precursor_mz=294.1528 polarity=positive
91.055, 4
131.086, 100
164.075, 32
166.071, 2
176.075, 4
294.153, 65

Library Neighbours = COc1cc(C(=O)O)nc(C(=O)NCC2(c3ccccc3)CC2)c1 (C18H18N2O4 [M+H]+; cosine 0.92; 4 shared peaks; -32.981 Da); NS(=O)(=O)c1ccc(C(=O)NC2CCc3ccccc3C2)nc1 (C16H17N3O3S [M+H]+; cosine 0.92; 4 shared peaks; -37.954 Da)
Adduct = [M+H]+
Candidate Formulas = C13H24FNO3S (-1.9 ppm), C16H23NO2S (+2.0 ppm), C13H22ClF2N3 (-5.1 ppm); 14 CHNOPSFCl formulas within 10 ppm
Formula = C16H23NO2S
Fragments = 176.075 C7H14NO2S+; 164.075 C6H14NO2S+; 131.086 C10H11+; 91.055 C7H7+
Groups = sulfone, tertiary amine, benzene ring
Smiles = CC1(CS(C)(=O)=O)CN(CC2CC2c2ccccc2)C1
Instrument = Bruker timsTOF Pro 2
Collision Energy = 20 eV
Ccs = 171.1
